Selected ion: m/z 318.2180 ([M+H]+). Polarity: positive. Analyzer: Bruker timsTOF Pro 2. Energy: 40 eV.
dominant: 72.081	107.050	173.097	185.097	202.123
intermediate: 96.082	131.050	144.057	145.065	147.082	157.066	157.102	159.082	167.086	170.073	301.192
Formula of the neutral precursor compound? C18H27N3O2
SMILES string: CC(C)NCC(=O)N1CCC2(CC1)CC(N)c1ccccc1O2
